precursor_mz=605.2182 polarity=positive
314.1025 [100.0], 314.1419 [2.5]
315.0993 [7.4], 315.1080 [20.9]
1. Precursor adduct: [2M+Na]+
2. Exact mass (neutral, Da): 291.1132
3. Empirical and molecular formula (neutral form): C13H14FN5O2
4. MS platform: Bruker timsTOF Pro 2
5. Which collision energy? 40 eV
6. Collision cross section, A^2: 223.7
